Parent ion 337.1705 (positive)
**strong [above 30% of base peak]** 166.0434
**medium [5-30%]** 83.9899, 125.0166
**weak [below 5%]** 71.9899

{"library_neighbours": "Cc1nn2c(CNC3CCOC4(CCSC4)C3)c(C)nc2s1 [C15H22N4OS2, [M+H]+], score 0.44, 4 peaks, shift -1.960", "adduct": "[M+H]+", "formula": "C16H24N4O2S", "fragments": "166.0434 C7H8N3S+", "rdbe": "7", "smiles": "Cc1nn2c(CNC3CCOC4(CCOCC4)C3)c(C)nc2s1", "instrument": "Orbitrap ID-X", "collision_energy": "NCE 20/30/60 merged"}
